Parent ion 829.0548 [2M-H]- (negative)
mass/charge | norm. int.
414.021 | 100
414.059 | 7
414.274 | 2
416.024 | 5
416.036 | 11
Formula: C18H13N3O5S2
Instrument: Bruker timsTOF Pro 2
Collision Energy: 20/40/60 eV combined
Ccs: 257.6
